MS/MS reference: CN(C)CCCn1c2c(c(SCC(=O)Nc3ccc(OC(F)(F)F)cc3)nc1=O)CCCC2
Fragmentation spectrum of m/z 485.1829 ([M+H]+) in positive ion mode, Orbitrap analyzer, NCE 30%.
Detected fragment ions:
84.080 100
86.096 58
308.143 30
440.125 9
263.085 4
485.183 3
58.065 2
